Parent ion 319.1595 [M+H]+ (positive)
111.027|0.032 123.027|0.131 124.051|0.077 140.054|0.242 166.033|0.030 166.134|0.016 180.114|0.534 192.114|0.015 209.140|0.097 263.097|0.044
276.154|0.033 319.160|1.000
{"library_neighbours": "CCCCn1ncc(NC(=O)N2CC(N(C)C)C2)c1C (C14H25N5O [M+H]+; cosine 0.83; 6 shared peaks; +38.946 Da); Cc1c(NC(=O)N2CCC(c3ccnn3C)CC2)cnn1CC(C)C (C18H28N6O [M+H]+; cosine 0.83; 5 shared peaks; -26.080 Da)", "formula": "C16H22N4OS", "smiles": "CCC(C)n1nc(NC(=O)N2CCc3sccc3C2)cc1C", "instrument": "Bruker timsTOF Pro 2", "collision_energy": "20 eV", "ccs": "182.0"}
